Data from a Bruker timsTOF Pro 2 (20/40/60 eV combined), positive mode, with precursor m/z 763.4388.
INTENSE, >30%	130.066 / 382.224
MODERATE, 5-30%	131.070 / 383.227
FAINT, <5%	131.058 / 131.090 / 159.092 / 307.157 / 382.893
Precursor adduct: [2M+H]+. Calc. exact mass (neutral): 381.2165. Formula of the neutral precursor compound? C21H27N5O2. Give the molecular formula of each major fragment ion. 382.224 C21H28N5O2+; 130.066 C9H8N+. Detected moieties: lactam; methoxy; secondary amine; benzene ring; indole; pyrazole. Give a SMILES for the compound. COCCN1C(=O)CC(CNCc2cccc3[nH]ccc23)C1c1cnn(C)c1.
